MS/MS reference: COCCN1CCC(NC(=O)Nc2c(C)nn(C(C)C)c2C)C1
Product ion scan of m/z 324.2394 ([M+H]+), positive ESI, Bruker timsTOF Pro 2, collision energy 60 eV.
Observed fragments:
70.065[31.8] C4H8N+;
95.061[35.5] C5H7N2+;
96.081[100.0] C6H10N+;
110.072[87.0] C5H8N3+;
111.056[25.6] C5H7N2O+;
128.107[69.7] C7H14NO+;
138.067[72.3] C6H8N3O+;
139.087[75.0] C7H11N2O+
CCS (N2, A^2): 185.1
